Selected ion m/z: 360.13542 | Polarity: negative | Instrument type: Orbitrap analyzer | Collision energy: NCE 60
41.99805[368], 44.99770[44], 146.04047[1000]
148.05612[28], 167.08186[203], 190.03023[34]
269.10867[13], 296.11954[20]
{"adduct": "[M+HCOO]-", "candidate_formulas": "C9H22FN5O4S (-1.4 ppm), C10H23F2N5S2 (+2.9 ppm), C17H18FN3O2 (-3.5 ppm), C9H20ClF2N7O (-4.4 ppm); 18 CHNOPSFCl formulas within 5 ppm", "formula": "C17H18FN3O2", "fragments": "167.08186 C8H11N2O2-; 146.04047 C9H5FN-; 41.99805 CNO-", "smiles": "NC(=O)C1(NC(=O)c2cnc3ccc(F)cc3c2)CCCCC1"}
